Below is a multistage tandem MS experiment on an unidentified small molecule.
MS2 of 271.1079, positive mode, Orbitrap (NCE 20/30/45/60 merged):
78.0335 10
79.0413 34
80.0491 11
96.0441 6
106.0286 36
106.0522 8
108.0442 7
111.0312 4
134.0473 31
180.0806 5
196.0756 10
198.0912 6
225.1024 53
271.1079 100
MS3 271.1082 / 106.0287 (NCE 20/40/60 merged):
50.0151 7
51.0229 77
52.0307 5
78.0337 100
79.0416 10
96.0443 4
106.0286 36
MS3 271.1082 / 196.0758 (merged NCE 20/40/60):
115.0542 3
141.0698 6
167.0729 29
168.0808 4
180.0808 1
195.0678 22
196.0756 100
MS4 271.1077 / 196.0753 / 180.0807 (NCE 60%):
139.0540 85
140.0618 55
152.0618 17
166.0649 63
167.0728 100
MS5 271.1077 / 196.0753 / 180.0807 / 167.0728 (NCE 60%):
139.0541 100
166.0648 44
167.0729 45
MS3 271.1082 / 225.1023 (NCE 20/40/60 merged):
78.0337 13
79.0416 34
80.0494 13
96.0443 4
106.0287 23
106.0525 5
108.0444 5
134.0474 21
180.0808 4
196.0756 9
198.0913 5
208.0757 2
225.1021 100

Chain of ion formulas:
C15H15N2O3+, minus C9H11NO2 gives C6H4NO+
C15H15N2O3+, minus CH2O2 gives C14H13N2O+
ADDUCT: [M+H]+
FORMULA: C15H14N2O3
SMILES: O=C(NC(Cc1ccccc1)C(=O)O)c1cccnc1
